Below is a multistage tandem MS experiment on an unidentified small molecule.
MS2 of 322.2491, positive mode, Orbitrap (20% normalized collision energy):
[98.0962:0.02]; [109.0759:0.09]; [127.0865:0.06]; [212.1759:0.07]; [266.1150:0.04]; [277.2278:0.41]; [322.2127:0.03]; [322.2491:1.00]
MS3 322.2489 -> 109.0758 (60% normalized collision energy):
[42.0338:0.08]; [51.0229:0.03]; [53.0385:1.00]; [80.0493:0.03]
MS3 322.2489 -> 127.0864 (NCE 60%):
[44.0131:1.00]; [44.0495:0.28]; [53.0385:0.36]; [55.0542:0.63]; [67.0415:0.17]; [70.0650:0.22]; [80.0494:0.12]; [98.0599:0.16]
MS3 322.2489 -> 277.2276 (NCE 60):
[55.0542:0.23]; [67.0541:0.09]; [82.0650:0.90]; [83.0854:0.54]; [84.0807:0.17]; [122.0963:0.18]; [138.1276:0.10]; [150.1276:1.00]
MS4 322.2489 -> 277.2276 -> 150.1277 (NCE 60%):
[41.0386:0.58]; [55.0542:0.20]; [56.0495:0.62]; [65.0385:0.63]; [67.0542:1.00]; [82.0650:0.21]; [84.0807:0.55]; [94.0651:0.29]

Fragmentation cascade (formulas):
C18H32N3O2+ -(C12H23NO2)-> C6H9N2+
C18H32N3O2+ -(C12H21NO)-> C6H11N2O+
C18H32N3O2+ -(CH3NO)-> C17H29N2O+ -(C7H13NO)-> C10H16N+
Determine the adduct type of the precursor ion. [M+H]+
What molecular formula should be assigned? C18H31N3O2
Annotated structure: NC(=O)C1(N2CCCCC2)CCN(C(=O)C2CCCCC2)CC1
